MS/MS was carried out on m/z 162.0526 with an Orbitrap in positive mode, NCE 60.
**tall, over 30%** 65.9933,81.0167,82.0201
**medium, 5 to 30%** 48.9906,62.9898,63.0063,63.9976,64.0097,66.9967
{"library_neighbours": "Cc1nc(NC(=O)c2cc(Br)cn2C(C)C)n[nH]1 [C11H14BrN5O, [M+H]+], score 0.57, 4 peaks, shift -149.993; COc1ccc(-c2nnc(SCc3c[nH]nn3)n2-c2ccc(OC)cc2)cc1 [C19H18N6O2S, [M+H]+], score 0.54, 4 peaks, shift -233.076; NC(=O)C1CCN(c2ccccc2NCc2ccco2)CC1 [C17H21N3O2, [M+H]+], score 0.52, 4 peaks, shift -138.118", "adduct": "[M+Na]+", "formula": "C7H9NO2", "rdbe": "4"}
